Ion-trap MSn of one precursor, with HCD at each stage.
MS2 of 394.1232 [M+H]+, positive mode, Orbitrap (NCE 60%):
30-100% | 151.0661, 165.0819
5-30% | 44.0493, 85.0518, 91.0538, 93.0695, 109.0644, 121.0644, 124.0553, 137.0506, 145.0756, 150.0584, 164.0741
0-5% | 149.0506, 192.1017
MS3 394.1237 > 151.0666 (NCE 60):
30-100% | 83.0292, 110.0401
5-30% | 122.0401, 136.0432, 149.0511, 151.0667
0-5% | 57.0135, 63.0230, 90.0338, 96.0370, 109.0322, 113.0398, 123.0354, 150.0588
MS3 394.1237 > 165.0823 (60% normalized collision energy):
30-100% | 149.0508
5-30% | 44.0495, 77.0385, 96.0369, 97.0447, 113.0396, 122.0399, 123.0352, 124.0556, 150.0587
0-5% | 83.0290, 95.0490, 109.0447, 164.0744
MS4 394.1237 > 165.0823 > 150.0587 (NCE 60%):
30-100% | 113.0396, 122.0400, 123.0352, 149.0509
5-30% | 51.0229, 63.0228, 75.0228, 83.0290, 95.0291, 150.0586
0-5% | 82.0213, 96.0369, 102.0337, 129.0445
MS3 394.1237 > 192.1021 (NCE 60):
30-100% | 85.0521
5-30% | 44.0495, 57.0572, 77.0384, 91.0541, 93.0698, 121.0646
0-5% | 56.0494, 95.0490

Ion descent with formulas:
C18H21FN3O4S+ -(C10H13NO4S)-> C8H8FN2+
C18H21FN3O4S+ -(C9H11NO4S)-> C9H10FN2+ -(CH3)-> C8H7FN2+
C18H21FN3O4S+ -(C7H7FN2O2S)-> C11H14NO2+
Suggest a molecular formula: C18H20FN3O4S. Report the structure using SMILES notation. Cc1cccc(OCC(=O)NCCN2c3cc(F)ccc3N(C)S2(=O)=O)c1.
